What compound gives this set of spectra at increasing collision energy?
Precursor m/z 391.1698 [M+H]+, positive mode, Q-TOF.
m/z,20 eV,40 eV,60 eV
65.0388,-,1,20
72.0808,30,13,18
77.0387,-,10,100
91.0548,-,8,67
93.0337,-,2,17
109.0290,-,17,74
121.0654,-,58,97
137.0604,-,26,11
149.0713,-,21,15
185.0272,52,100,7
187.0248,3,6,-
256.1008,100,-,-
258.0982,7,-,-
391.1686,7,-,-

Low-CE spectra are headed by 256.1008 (C12H18NO3S+); high-CE spectra are headed by 77.0387 (C6H5+).
- Anyone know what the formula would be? C20H26N2O4S
- Structural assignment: c1cc(OCC)ccc1S(=O)(=O)N(CCC)CC(=O)Nc1ccccc1C
